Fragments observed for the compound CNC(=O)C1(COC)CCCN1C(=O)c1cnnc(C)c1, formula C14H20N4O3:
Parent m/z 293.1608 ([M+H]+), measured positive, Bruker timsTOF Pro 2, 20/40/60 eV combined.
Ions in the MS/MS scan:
High (>30%)	293.161 [C14H21N4O3+], 94.053 [C5H6N2+]
Mid (5-30%)	234.124 [C12H16N3O2+], 123.056 [C6H7N2O+], 114.092 [C6H12NO+], 95.061 [C5H7N2+], 82.066 [C5H8N+]
Low (<5%)	171.113 [C8H15N2O2+], 136.087 [C7H10N3+], 122.048 [C6H6N2O+], 121.040 [C6H5N2O+], 80.050 [C5H6N+], 79.030 [C4H3N2+]
Ion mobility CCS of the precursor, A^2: 169.4
